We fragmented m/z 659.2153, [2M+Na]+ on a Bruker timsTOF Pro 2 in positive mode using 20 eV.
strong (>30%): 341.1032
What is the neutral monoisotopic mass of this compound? 318.1128. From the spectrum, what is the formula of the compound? C15H15FN4O3.
